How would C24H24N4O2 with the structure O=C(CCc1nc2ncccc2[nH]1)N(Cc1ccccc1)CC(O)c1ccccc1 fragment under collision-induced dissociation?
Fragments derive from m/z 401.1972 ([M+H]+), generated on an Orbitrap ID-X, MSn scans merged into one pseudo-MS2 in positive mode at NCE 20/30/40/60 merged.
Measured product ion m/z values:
5-30%: 78.0338, 93.0447, 105.0447
30-100%: 65.0385, 91.0542, 132.0555, 146.0712, 174.0663
